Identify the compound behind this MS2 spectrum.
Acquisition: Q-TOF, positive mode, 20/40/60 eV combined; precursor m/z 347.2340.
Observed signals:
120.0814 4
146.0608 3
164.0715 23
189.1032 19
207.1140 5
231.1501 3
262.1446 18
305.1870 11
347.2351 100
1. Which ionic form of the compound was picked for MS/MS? [M+H]+
2. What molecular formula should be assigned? C20H30N2O3
3. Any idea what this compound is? (oxan-2-yl)methyl 4-[4-(propan-2-yl)piperazin-1-yl]benzoate
4. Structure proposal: C1CCOC(COC(=O)c2ccc(N3CCN(C(C)C)CC3)cc2)C1
